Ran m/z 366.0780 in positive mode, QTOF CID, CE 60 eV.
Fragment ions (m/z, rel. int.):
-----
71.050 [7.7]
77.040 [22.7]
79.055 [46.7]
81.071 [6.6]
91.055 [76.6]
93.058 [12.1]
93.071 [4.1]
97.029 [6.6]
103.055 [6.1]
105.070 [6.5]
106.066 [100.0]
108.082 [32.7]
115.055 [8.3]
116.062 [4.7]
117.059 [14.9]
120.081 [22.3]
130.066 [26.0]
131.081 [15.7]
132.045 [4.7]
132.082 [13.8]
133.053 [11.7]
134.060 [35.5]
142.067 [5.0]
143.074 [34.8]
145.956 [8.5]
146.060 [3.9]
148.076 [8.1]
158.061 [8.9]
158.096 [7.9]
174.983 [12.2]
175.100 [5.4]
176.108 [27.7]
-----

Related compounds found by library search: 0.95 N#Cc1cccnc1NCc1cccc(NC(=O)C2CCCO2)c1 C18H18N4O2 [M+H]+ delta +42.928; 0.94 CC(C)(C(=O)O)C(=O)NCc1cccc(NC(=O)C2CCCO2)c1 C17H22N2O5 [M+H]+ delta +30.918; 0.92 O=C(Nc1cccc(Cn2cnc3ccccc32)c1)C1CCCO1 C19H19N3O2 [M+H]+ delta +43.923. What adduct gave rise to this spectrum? [M+H]+. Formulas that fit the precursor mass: C11H14F3N7S2 (+0.8 ppm), C17H17Cl2N3O2 (+2.6 ppm), C13H17F2N3O3S2 (+7.6 ppm), C8H18ClF2N7OS2 (+10.0 ppm); 130 CHNOPSFCl formulas within 10 ppm. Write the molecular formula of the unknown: C17H17Cl2N3O2. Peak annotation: 143.074 C10H9N+; 134.060 C8H8NO+; 106.066 C7H8N+; 91.055 C7H7+; 79.055 C6H7+. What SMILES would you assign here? O=C(Nc1cccc(CNc2ncc(Cl)cc2Cl)c1)C1CCCO1.
